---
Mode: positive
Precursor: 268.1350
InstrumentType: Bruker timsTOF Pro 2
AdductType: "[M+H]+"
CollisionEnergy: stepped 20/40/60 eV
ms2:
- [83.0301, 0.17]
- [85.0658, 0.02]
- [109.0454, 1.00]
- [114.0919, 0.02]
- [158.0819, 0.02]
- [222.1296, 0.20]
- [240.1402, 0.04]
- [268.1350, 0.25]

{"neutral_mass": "267.1271", "candidate_formulas": "C14H18FNO3 (+2.4 ppm), C12H20F3NS (+3.3 ppm), C14H21NO2S (-5.9 ppm), C7H15F2N7O2 (+8.2 ppm), C7H21N7S2 (-8.5 ppm); 16 CHNOPSFCl formulas within 10 ppm", "formula": "C14H18FNO3", "fragments": "240.1402 C13H19FNO2+, 222.1296 C13H17FNO+, 109.0454 C7H6F+", "smiles": "O=C(O)CN(Cc1cccc(F)c1)CC1CCCO1", "name": "2-{[(3-fluorophenyl)methyl][(oxolan-2-yl)methyl]amino}acetic acid"}
